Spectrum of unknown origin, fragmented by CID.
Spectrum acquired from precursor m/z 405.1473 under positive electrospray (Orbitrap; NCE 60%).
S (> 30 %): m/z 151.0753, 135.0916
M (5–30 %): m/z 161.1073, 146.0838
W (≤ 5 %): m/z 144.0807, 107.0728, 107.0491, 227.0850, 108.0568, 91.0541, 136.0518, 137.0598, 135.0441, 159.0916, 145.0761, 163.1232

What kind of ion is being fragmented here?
[M+H]+
Molecular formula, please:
C20H24N2O5S
Any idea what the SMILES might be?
COc1ccc(CC(=O)Nc2cc(N3CCCS3(=O)=O)ccc2C)cc1OC
